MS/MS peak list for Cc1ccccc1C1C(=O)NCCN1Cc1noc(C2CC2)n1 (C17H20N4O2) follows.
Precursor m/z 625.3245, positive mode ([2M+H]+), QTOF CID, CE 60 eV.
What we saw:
(105.0743,4), (132.0803,32) = C9H10N+, (146.0957,5) = C10H12N+, (166.0988,5) = C8H12N3O+, (174.1060,5) = C10H12N3+, (175.1226,100) = C11H15N2+, (203.1099,6), (203.1196,38) = C12H15N2O+, (221.1032,4) = C10H13N4O2+, (242.1321,13) = C14H16N3O+, (285.1745,8) = C16H21N4O+
Collision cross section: 252.2
